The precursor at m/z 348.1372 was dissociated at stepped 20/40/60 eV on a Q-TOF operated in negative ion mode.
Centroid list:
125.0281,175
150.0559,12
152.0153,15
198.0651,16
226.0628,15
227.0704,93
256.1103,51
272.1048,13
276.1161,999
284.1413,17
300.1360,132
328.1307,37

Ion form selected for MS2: [M-H]-. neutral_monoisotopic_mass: 349.1438. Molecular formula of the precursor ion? C17H19FN3O4-. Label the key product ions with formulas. 328.1307 C17H18N3O4-, 276.1161 C14H15FN3O2-, 125.0281 C6H4FNO-. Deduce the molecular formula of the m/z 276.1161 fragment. C14H15FN3O2-. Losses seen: FH (hydrogen fluoride) to 328.1307. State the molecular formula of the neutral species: C17H20FN3O4. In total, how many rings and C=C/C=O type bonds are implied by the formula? 9. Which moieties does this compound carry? carboxylic acid; amide; benzene ring; pyrazole; aryl fluoride. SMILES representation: CCn1nc(C)c(C(=O)Nc2ccc(OC(C)C(=O)O)c(F)c2)c1C.
